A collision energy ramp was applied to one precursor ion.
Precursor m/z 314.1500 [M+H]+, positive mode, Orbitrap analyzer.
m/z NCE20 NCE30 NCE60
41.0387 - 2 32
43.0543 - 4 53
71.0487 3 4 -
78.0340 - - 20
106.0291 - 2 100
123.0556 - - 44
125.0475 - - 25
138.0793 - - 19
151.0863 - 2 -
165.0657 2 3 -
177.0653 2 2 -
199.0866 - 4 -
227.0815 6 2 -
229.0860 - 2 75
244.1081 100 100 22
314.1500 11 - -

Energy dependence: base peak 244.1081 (C13H14N3O2+) at low CE -> 106.0291 (C6H4NO+) at high CE.
{"formula": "C17H19N3O3", "smiles": "COc1cc(NC(=O)c2cccnc2)ccc1NC(=O)C(C)C"}
